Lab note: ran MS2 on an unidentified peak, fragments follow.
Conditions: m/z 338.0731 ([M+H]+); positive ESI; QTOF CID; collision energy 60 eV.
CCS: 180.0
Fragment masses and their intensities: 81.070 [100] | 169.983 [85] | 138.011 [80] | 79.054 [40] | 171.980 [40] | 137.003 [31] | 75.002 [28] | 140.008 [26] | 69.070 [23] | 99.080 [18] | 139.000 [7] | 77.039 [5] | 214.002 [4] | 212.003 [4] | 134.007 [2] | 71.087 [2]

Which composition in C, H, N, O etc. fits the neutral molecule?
C15H16ClN3O2S
What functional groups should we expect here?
amide, benzene ring, aryl chloride
Give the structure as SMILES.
CC1(C(=O)Nc2nc(-c3cccc(Cl)c3)ns2)CCOCC1
Annotated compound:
N-[3-(3-chlorophenyl)-1,2,4-thiadiazol-5-yl]-4-methyloxane-4-carboxamide
